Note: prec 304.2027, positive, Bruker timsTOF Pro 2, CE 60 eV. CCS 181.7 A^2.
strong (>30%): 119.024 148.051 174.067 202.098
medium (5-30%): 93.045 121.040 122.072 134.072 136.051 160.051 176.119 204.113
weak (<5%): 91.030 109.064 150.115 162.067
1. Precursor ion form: [M+H]+
2. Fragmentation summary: 204.113 C11H14N3O+, 202.098 C11H12N3O+, 174.067 C9H8N3O+, 148.051 C7H6N3O+, 119.024 C6H3N2O+
3. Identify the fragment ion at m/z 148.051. C7H6N3O+
4. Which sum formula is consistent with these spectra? C17H25N3O2
5. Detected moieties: amide; aniline nitrogen; pyridine; piperidine
6. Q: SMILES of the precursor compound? CCC1OCCC1C(=O)Nc1ccc(N2CCCCC2)nc1
